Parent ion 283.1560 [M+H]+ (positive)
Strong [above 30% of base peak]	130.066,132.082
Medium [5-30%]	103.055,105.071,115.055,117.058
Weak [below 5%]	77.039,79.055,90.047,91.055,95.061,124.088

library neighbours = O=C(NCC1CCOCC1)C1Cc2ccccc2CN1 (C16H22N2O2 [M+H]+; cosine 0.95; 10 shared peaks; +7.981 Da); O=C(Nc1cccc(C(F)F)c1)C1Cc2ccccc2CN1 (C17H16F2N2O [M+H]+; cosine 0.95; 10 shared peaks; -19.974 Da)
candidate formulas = C16H18N4O (+2.3 ppm), C14H23N2O2P (-3.5 ppm), C16H26S2 (+4.0 ppm), C10H20F2N4O3 (-5.8 ppm), C15H22O5 (+7.1 ppm); 19 CHNOPSFCl formulas within 10 ppm
formula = C16H18N4O
precursor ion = C16H19N4O+
diagnostic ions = 91.055 = benzyl/tropylium, 77.039 = phenyl
smiles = c12ccccc1CNC(C(=O)N1CCc3[nH]ncc3C1)C2
instrument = Bruker timsTOF Pro 2
collision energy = 60 eV
ccs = 167.9
